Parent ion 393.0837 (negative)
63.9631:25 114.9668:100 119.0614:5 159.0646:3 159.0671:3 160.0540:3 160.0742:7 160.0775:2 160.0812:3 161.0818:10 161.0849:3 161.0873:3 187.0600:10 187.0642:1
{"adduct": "[M-H]-", "neutral_mass": "394.0911", "candidate_formulas": "C17H16F2N4O3S (-0.4 ppm), C23H20ClO2P (+5.2 ppm), C13H12F2N10OS (+6.5 ppm), C10H25Cl2N6O2PS (+9.0 ppm); 200 CHNOPSFCl formulas within 10 ppm", "formula": "C17H16F2N4O3S", "precursor_ion": "C17H15F2N4O3S-", "fragments": "159.0671 C8H7N4-, 114.9668 CHF2O2S-, 63.9631 O2S-", "rdbe": "11", "smiles": "C(=O)(Nc1ncnc2[nH]c(C)c(C)c12)c1ccc(CS(=O)(=O)C(F)F)cc1", "instrument": "Bruker timsTOF Pro 2", "collision_energy": "60 eV", "ccs": "193.6"}
